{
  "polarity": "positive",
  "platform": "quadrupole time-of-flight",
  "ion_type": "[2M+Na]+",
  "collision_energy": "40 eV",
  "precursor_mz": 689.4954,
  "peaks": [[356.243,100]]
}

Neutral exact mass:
333.2529
Suggest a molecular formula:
C18H31N5O
